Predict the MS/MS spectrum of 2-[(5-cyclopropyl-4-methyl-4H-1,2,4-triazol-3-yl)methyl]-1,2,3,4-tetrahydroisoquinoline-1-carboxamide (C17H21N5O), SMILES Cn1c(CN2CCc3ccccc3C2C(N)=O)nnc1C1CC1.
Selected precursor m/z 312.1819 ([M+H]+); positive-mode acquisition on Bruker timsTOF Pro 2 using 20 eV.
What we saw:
267.161 (100), 189.103 (34), 312.181 (31), 132.081 (15), 161.107 (8), 136.088 (8)
Ion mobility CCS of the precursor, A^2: 174.7
